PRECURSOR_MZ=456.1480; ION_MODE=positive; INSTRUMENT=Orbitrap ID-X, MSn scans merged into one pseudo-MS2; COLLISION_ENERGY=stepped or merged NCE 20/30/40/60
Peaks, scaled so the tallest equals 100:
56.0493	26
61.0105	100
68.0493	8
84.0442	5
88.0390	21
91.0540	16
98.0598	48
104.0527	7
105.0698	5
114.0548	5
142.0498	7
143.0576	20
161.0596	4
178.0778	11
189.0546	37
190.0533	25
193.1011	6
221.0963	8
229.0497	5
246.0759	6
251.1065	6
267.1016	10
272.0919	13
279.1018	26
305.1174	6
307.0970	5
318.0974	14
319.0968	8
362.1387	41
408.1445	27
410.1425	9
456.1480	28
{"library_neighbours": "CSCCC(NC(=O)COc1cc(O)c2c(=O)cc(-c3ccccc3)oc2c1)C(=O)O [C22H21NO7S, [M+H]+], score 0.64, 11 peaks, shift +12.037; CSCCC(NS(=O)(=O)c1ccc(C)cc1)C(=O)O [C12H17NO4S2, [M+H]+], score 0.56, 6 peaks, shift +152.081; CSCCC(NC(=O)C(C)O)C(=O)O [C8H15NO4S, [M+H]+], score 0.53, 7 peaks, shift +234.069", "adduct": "[M+H]+", "formula": "C24H25NO6S", "fragments": "408.1445 C23H22NO6+; 362.1387 C22H20NO4+; 189.0546 C11H9O3+; 98.0598 C5H8NO+; 61.0105 C2H5S+", "neutral_losses": "CH4S (methanethiol) to 408.1445", "groups": "carboxylic acid, amide, thioether, benzene ring", "smiles": "CSCCC(NC(=O)COc1ccc2c(C)c(Cc3ccccc3)c(=O)oc2c1)C(=O)O", "name": "EiM07-17099"}
